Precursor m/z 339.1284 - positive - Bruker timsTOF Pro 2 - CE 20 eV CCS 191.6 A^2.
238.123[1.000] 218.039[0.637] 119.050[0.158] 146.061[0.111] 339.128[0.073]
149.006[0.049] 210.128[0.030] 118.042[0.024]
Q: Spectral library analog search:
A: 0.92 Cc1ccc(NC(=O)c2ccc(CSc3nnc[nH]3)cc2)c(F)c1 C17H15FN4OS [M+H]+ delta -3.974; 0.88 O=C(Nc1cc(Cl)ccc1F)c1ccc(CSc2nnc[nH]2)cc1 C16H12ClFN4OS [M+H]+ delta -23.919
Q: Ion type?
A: [M+H]+
Q: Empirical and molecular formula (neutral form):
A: C18H18N4OS
Q: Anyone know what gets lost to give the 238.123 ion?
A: C2H3N3S
Q: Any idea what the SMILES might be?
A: CCc1cccc(NC(=O)c2ccc(CSc3nnc[nH]3)cc2)c1
Q: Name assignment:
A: N-(3-ethylphenyl)-4-[(4H-1,2,4-triazol-3-ylsulfanyl)methyl]benzamide
